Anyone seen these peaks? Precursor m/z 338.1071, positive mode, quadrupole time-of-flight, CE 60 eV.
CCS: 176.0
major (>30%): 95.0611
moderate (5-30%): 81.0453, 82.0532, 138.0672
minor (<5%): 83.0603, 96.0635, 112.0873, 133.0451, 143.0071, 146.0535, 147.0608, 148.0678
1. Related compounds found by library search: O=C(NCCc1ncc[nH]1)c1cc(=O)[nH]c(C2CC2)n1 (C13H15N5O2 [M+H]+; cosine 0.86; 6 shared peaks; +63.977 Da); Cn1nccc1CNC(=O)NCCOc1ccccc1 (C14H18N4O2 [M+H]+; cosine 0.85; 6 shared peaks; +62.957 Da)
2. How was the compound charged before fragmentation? [M+H]+
3. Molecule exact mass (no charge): 337.0993
4. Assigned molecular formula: C16H17ClFN3O2
5. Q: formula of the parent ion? C16H18ClFN3O2+
6. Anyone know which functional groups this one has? amide; benzene ring; imidazole; aryl fluoride; aryl chloride
7. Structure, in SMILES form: N(CCc1ncc[nH]1)C(=O)C1CCOC1c1ccc(Cl)c(F)c1
